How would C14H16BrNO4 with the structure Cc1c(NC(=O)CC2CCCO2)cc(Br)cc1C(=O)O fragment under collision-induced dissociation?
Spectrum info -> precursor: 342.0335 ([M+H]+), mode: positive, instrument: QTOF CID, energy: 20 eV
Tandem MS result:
71.049: 999
211.971: 839
231.978: 72
113.059: 65
342.033: 35
CCS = 173.7
